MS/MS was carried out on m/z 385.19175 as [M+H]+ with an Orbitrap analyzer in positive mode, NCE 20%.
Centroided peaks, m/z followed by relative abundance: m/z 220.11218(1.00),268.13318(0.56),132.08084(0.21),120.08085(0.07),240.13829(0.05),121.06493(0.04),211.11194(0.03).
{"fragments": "268.13318 C17H18NO2+; 240.13829 C16H18NO+; 220.11218 C16H14N+; 132.08084 C9H10N+; 120.08085 C8H10N+", "formula": "C25H24N2O2", "rdbe": "15", "groups": "amide; benzene ring; indole", "name": "N-[2-(1H-indol-3-yl)-2-phenylethyl]-2-(2-methylphenoxy)acetamide", "smiles": "Cc1ccccc1OCC(=O)NCC(c1ccccc1)c1c[nH]c2ccccc12"}
